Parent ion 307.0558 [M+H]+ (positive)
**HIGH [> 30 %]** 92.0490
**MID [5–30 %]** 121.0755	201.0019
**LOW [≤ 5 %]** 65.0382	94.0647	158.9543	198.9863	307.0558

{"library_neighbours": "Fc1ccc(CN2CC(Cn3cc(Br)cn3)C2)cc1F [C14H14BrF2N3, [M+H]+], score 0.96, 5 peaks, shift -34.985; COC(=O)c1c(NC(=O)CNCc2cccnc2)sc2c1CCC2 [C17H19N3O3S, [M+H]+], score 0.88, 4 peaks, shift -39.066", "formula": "C13H15BrN4", "fragments": "201.0019 C7H10BrN2+; 121.0755 C7H9N2+; 94.0647 C6H8N+; 92.0490 C6H6N+", "smiles": "Brc1cnn(CC2CN(Cc3cccnc3)C2)c1", "instrument": "Orbitrap ID-X", "collision_energy": "NCE 45%"}
